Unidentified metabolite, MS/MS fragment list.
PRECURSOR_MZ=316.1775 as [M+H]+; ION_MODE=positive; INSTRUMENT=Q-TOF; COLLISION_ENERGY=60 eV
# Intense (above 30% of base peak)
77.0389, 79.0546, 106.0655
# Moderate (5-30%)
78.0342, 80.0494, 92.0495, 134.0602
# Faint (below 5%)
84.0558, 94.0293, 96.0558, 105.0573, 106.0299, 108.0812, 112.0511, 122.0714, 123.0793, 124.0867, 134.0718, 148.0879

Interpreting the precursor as [M+H]+ gives M = 316.1775 - 1.0073, i.e. 315.1702 Da.
Formula: C16H21N5O2, +2.2 ppm, RDBE 9 (one of 24 candidates at 10 ppm).
Formulas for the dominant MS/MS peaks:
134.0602 C8H8NO+, loss of C8H14N4O
106.0655 C7H8N+, loss of C9H14N4O2
94.0293 C5H4NO+, loss of C11H18N4O
92.0495 C6H6N+, loss of C10H16N4O2
80.0494 C5H6N+, loss of C11H16N4O2
78.0342 C5H4N+, loss of C11H18N4O2
77.0389 C6H5+, loss of C10H17N5O2
Fragment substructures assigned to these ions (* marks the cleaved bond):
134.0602 *C(=O)c1cccn1C1CC1
106.0655 *c1cccn1C1CC1
94.0293 *C(=O)c1cccn1*
Thus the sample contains 1-cyclopropyl-N-{[(2R,5S)-5-(3-methyl-1H-1,2,4-triazol-5-yl)oxolan-2-yl]methyl}-1H-pyrrole-2-carboxamide (C16H21N5O2), drawn as N(CC1CCC(c2nc(C)n[nH]2)O1)C(=O)c1cccn1C1CC1.
